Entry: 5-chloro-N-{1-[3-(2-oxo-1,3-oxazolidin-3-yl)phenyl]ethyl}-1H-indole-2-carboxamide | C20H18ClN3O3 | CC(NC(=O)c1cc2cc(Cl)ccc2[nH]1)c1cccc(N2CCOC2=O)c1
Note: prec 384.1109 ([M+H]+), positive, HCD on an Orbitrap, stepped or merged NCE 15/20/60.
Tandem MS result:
ProductMz | Relative % | Ion
:--- | :--- | :---
79.054 | 4 | C6H7+
91.054 | 4 | C7H7+
103.054 | 3 | C8H7+
104.062 | 5 | C8H8+
105.070 | 6 | C8H9+
117.057 | 9 | C8H7N+
118.065 | 21 | C8H8N+
129.070 | 2 | C10H9+
130.065 | 7 | C9H8N+
131.073 | 13 | C9H9N+
144.081 | 3 | C10H10N+
146.096 | 10 | C10H12N+
152.026 | 4 | C8H7ClN+
190.086 | 100 | C11H12NO2+
195.032 | 4 | C9H8ClN2O+
